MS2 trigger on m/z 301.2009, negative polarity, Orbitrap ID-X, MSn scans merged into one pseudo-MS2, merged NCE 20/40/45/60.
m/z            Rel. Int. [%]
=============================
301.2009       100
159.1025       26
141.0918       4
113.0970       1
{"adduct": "[M-H]-", "neutral_mass": "302.2093", "candidate_formulas": "C17H31FOS (+0.7 ppm), C16H30O5 (-3.8 ppm), C12H26F4N4 (-3.9 ppm); 5 CHNOPSFCl formulas within 5 ppm", "formula": "C16H30O5", "name": "Gemcabene", "smiles": "CC(C)(CCCCOCCCCC(C)(C)C(=O)O)C(=O)O"}
